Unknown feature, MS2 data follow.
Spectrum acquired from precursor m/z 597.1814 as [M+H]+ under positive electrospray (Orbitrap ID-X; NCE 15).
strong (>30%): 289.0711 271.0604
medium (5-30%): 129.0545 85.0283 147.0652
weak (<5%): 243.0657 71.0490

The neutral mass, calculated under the [M+H]+ assumption, is 597.1814 - 1.0073 = 596.1741 Da.
Tolerance 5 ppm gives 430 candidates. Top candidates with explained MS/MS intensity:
C27H32O15 0.0 ppm, 100%
C23H28F4N4O10 -0.1 ppm, 100%
C21H25FN10O10 +0.3 ppm, 100%
Coverage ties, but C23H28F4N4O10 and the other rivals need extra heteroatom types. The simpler C27H32O15 is right (0.0 ppm; RDBE 12).
Peak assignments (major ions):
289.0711 C15H13O6+, loss of C12H20O9
271.0604 C15H11O5+, loss of C12H22O10
243.0657 C14H11O4+, loss of C13H22O11
147.0652 C6H11O4+, loss of C21H22O11
129.0545 C6H9O3+, loss of C21H24O12
85.0283 C4H5O2+, loss of C23H28O13
Correct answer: c1cc(O)ccc1CC1(O)Oc2cc(O)cc(OC3OC(COC4OC(C)C(O)C(O)C4O)C(O)C(O)C3O)c2C1=O with formula C27H32O15
